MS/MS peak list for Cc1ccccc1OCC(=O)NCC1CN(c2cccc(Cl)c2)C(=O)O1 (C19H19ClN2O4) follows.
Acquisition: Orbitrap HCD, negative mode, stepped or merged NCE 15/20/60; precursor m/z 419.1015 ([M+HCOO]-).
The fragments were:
below 5%:
82.029,126.011,373.095
5-30%:
44.998,221.048
above 30% of base peak:
107.050,329.105
